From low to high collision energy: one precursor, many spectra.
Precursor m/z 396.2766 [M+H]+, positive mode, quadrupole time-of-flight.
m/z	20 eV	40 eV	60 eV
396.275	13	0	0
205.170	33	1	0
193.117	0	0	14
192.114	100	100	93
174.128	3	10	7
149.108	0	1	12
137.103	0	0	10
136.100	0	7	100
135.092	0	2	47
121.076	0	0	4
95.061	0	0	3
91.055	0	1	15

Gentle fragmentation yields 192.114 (C10H14N3O+) as the main ion, while stronger fragmentation makes 136.100 (C8H12N2+) the main ion.
- Top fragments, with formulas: 205.170 C13H21N2+; 192.114 C10H14N3O+; 174.128 C12H16N+; 149.108 C9H13N2+; 136.100 C8H12N2+; 135.092 C8H11N2+; 91.055 C7H7+
- Which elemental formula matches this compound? C23H33N5O
- Which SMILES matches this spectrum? Cc1cn2c(n1)C(CNC(=O)N(C)C1CCCN(Cc3ccccc3)C1)CCC2
